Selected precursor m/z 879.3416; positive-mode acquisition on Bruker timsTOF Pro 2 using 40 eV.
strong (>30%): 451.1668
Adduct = [2M+Na]+
Formula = C23H28N2O4S
Precursor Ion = C46H56N4NaO8S2+
